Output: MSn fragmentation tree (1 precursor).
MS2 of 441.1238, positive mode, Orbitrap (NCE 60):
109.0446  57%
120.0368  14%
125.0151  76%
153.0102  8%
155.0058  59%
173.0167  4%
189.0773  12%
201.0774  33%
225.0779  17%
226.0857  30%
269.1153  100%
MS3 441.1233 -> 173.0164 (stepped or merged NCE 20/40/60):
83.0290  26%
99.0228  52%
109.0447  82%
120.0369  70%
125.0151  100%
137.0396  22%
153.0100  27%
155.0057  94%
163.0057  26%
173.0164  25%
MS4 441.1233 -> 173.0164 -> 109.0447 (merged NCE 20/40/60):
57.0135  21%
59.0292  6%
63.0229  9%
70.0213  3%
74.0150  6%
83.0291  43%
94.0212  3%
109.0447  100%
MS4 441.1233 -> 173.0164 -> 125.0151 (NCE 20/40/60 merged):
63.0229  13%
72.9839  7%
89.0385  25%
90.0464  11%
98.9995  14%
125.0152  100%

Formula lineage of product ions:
C21H19ClFN6O2+ -(C13H12N6O)-> C8H7ClFO+ -(CHClO)-> C7H6F+
C21H19ClFN6O2+ -(C13H12N6O)-> C8H7ClFO+ -(CHFO)-> C7H6Cl+
{"adduct": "[M+H]+", "formula": "C21H18ClFN6O2", "class": "Diazines / Pyrimidines and pyrimidine derivatives", "name": "Ravoxertinib", "smiles": "Cn1nccc1Nc1nccc(-c2ccn(C(CO)c3ccc(Cl)c(F)c3)c(=O)c2)n1"}
